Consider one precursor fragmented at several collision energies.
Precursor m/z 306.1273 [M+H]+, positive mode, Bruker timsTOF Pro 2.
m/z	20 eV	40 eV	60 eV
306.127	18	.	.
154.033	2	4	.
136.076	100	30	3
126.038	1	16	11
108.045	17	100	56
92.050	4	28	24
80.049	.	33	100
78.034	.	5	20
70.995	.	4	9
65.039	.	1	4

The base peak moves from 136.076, C8H10NO+, at the lowest energy to 80.049, C5H6N+, at the highest.
Formula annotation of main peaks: 136.076 C8H10NO+; 126.038 C6H8NS+; 108.045 C6H6NO+; 92.050 C6H6N+; 80.049 C5H6N+; 78.034 C5H4N+. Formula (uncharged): C15H19N3O2S. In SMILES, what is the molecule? CCOc1ncccc1CNC(=O)Cc1csc(CC)n1.
